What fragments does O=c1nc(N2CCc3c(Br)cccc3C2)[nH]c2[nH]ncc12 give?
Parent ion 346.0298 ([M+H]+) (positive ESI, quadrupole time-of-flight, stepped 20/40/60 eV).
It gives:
115.055:7[C9H7+] 116.062:18[C9H8+] 122.036:4 132.083:3[C9H10N+] 135.031:100[C5H3N4O+] 151.047:2 164.057:33[C6H6N5O+] 164.062:10 176.058:3[C7H6N5O+] 250.087:3[C14H10N4O+] 346.030:68[C14H13BrN5O+]
Collision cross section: 172.9
